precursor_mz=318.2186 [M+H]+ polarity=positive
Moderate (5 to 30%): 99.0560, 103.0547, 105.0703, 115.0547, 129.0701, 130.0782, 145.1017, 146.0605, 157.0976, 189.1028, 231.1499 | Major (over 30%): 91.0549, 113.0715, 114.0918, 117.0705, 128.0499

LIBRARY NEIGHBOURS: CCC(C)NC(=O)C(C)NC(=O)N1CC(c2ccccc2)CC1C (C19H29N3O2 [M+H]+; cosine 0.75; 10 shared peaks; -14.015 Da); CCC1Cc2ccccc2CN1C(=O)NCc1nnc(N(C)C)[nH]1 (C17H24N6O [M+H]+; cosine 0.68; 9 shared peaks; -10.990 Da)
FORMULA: C18H27N3O2
GROUPS: tertiary amine; urea; benzene ring; morpholine; pyrrolidine
SMILES: CC1CC(c2ccccc2)CN1C(=O)NCCN1CCOCC1
INSTRUMENT: Bruker timsTOF Pro 2
COLLISION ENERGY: 60 eV
CCS: 183.6
